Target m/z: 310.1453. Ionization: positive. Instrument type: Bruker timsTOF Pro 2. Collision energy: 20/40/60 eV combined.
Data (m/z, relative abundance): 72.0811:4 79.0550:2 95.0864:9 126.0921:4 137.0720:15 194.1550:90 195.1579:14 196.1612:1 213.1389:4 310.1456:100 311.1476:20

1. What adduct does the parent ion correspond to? [M+Na]+
2. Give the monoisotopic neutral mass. 287.1555
3. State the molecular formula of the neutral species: C14H25NO3S
4. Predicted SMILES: C(C)(CS(=O)(=O)CC)N(C)C(=O)C1CC2CCC1C2
5. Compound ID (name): N-[1-(ethanesulfonyl)propan-2-yl]-N-methylbicyclo[2.2.1]heptane-2-carboxamide
